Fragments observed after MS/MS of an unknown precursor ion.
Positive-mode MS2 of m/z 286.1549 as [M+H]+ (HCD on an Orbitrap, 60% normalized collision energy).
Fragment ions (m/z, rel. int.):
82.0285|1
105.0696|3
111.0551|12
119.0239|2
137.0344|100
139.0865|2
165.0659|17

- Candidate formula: C16H19N3O2
- Proposed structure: CCn1cc(NC(=O)NC(C)c2ccccc2)ccc1=O
